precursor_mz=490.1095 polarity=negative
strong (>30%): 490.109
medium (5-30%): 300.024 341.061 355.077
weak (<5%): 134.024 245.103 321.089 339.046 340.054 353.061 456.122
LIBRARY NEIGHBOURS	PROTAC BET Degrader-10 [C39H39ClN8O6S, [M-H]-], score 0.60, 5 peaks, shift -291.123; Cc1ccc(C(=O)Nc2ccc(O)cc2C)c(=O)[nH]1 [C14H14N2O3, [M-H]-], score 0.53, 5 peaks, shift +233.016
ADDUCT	[M-H]-
NEUTRAL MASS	491.1183
CANDIDATE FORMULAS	C17H32Cl2N3O5PS (-1.9 ppm), C31H14FN5O (-3.0 ppm), C25H22ClN5O2S (-3.0 ppm), C25H19ClF5N3 (-4.1 ppm); 196 CHNOPSFCl formulas within 5 ppm
FORMULA	C25H22ClN5O2S
FRAGMENTS	355.077 C18H16ClN4S-
CLASS	Organoheterocyclic compounds / Thienodiazepines
NAME	birabresib
SMILES	N(C(=O)CC1N=C(c2ccc(Cl)cc2)c2c(sc(C)c2C)-n2c(C)nnc21)c1ccc(O)cc1
INSTRUMENT	Orbitrap ID-X
COLLISION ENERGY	NCE 20
